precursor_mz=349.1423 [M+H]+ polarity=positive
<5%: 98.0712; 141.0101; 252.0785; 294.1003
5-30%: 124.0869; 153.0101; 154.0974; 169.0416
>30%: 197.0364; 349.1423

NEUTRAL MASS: 348.1353
CANDIDATE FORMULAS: C17H21ClN4O2 (-0.8 ppm), C15H17FN6O3 (+1.2 ppm), C15H25O7P (+3.5 ppm); 41 CHNOPSFCl formulas within 5 ppm
FORMULA: C17H21ClN4O2
SMILES: CCCOc1ccc(Cl)cc1C(=O)N1CC(n2nc(C)nc2C)C1
INSTRUMENT: Orbitrap ID-X
COLLISION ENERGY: NCE 20%
